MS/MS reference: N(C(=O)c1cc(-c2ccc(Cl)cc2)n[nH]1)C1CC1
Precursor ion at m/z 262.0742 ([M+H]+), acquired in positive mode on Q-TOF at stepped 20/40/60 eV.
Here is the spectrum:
strong (>30%): 205.0173 [C10H6ClN2O+] 150.0115
medium (5-30%): 123.0007 149.0160
weak (<5%): 177.0222 [C9H6ClN2+] 114.0476 111.0008 [C6H4Cl+] 114.0347
